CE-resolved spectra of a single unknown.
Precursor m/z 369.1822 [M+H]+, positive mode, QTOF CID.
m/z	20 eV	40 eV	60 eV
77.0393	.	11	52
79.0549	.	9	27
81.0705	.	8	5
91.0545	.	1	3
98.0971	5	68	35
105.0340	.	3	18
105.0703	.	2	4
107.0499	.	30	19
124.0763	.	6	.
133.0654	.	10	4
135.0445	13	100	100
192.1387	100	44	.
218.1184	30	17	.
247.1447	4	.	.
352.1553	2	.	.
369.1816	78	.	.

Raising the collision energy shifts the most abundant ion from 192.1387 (C12H18NO+) to 135.0445 (C8H7O2+).
Q: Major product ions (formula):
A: 218.1184 C13H16NO2+; 192.1387 C12H18NO+; 135.0445 C8H7O2+; 107.0499 C7H7O+; 105.0340 C7H5O+; 98.0971 C6H12N+; 79.0549 C6H7+; 77.0393 C6H5+
Q: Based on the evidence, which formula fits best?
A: C21H24N2O4
Q: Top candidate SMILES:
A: O=C(NCc1cccc2c1OCO2)N1CCC(COc2ccccc2)CC1
Q: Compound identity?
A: N-[(1,3-dioxaindan-4-yl)methyl]-4-(phenoxymethyl)piperidine-1-carboxamide
